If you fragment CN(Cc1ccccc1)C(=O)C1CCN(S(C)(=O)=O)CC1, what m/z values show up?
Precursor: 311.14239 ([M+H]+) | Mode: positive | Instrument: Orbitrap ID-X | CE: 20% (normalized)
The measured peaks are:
91.05367	100
122.09588	12
148.04242	4
162.05801	9
190.05322	3
202.08961	31
219.07999	49
311.14306	16
